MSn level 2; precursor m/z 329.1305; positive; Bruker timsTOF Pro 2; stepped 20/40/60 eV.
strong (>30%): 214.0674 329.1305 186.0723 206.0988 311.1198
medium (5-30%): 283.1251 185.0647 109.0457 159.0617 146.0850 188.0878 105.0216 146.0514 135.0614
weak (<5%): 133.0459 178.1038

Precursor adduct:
[M+H]+
Formulas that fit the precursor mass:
C13H20F4N2OS (-0.1 ppm), C11H17FN8OS (+0.7 ppm), C18H17FN2O3 (+2.8 ppm), C8H15F3N8O3 (+4.0 ppm), C8H21FN8OS2 (-9.6 ppm); 61 CHNOPSFCl formulas within 10 ppm
Formula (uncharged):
C18H17FN2O3
Elemental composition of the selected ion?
C18H18FN2O3+
What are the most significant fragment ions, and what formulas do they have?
311.1198 C18H16FN2O2+; 283.1251 C17H16FN2O+; 206.0988 C12H13FNO+; 186.0723 C12H9FN+; 109.0457 C7H6F+
Which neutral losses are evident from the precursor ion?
H2O (water) to 311.1198, CH2O2 (formic acid (or H2O + CO)) to 283.1251
Indicative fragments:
109.0457 = fluorobenzyl
Candidate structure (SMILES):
O=C(O)c1ccc(C(=O)N2CCCC2Cc2cccc(F)c2)cn1
